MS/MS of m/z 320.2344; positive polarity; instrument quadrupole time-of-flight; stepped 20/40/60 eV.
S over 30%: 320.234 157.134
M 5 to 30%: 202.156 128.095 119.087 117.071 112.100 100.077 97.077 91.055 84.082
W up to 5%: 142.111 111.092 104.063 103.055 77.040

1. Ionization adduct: [M+H]+
2. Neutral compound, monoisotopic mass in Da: 319.2260
3. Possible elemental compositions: C15H30FN3O3 (0.0 ppm), C11H29N9S (+1.4 ppm), C16H34NO3P (-1.6 ppm), C18H29N3O2 (+3.6 ppm); 10 CHNOPSFCl formulas within 10 ppm
4. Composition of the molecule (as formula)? C18H29N3O2
5. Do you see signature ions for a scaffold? 91.055 = benzyl/tropylium
6. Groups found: amide; alcohol; tertiary amine; benzene ring; piperazine
7. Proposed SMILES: Cc1ccccc1C(C)NC(=O)C(C)N1CCN(CCO)CC1
8. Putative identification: 2-[4-(2-hydroxyethyl)piperazin-1-yl]-N-[1-(2-methylphenyl)ethyl]propanamide
